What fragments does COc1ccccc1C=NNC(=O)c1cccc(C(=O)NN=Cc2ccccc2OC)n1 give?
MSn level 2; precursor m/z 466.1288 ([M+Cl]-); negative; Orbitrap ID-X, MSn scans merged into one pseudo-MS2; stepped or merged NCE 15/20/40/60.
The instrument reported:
117.0457 : 100 C7H5N2- | 430.1516 : 44 C23H20N5O4- | 41.9984 : 29 CNO- | 118.0299 : 23 C7H4NO- | 178.0620 : 14 C8H8N3O2- | 222.0673 : 13 C13H8N3O- | 297.0988 : 10 C15H13N4O3- | 398.1260 : 9 C22H16N5O3-
